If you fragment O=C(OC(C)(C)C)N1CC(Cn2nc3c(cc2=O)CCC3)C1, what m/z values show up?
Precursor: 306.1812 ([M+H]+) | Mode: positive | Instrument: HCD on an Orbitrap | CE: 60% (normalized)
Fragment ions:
(57.0697 5); (70.0649 24); (74.0234 8); (79.0540 4); (95.0489 30); (96.0442 6); (121.0759 12); (122.0598 7); (137.0708 43); (144.0806 4); (149.0708 98); (160.0756 5); (161.0708 21); (161.1071 8); (177.1022 52); (189.1022 100); (206.1288 30); (207.1130 3); (232.1080 13); (250.1187 12)
